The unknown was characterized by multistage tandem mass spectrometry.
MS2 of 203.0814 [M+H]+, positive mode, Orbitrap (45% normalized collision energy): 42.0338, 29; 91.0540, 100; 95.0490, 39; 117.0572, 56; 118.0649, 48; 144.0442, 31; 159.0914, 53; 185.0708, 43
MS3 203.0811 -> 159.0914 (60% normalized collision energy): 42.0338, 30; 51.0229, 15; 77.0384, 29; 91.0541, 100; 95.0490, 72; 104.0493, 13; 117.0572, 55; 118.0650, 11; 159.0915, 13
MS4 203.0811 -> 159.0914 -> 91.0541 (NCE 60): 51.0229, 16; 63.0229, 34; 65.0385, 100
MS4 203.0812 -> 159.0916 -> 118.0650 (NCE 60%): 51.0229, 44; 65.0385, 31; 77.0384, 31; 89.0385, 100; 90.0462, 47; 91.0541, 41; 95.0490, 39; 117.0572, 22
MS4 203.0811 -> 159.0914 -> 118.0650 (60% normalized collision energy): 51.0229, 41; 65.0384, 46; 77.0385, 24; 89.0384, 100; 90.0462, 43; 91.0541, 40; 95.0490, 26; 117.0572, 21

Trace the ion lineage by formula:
C11H11N2O2+ -(CO2)-> C10H11N2+ -(C2H3N)-> C8H8N+
C11H11N2O2+ -(CO2)-> C10H11N2+ -(C2H3N)-> C8H8N+
What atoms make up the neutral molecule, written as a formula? C11H10N2O2. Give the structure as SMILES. Cc1nn(-c2ccccc2)cc1C(=O)O.
